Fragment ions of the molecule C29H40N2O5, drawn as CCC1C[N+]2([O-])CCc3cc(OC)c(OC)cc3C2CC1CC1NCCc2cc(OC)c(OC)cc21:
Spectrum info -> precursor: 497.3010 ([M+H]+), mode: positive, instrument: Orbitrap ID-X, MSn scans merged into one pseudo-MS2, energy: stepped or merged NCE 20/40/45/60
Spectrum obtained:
strong (>30%): 176.071 [C10H10NO2+] 192.102 [C11H14NO2+] 226.087 242.118 [C15H16NO2+] 246.149 [C15H20NO2+] 256.133 [C16H18NO2+] 272.165 [C17H22NO2+] 300.196 [C19H26NO2+]
